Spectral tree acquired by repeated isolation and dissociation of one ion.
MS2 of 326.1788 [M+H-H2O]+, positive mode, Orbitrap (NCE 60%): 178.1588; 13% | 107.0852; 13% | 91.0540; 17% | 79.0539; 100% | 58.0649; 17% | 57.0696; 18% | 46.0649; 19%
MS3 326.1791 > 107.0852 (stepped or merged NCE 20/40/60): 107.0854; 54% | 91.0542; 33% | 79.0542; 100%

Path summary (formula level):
C17H28NO3S+ -(C9H17NO3S)-> C8H11+
Neutral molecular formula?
C17H29NO4S
Structural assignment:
CC(C)S(=O)(=O)CC(=O)N1CC(C)(C)OC2(CC3CCC2C3)C1
